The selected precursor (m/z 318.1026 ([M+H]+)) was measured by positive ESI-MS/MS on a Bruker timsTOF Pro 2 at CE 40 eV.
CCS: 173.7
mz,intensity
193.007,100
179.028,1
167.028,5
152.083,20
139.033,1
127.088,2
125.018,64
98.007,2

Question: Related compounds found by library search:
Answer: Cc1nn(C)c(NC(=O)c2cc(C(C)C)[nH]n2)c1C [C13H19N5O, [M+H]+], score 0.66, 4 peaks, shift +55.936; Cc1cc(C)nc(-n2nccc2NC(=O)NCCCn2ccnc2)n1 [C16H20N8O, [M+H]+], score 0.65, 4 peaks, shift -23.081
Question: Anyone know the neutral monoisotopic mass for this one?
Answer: 317.0946
Question: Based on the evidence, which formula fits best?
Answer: C14H15N5O2S
Question: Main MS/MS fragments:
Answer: 193.007 C8H5N2O2S+; 152.083 C7H10N3O+; 125.018 C5H5N2S+
Question: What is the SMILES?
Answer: Cc1cn2c(=O)c(C(=O)Nc3c(C)c(C)nn3C)cnc2s1
